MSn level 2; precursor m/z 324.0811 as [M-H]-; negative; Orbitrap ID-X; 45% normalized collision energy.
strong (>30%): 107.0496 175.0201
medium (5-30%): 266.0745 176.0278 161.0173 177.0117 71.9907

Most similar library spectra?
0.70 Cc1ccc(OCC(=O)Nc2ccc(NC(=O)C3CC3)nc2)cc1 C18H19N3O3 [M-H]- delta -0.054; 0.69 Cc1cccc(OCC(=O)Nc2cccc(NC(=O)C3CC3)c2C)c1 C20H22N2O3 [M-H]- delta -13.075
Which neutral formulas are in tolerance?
C17H15N3O2S (-0.4 ppm), C8H17FN7O2PS (-0.7 ppm), C12H16ClN7S (+2.3 ppm), C14H13F2N3O4 (+3.0 ppm); 33 CHNOPSFCl formulas within 5 ppm
Identify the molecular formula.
C17H15N3O2S
Hydrogen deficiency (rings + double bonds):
12
Which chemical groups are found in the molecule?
amide; benzene ring; pyridine; thiazole
SMILES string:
Cc1ccccc1OCC(=O)Nc1nc(-c2ccncc2)cs1
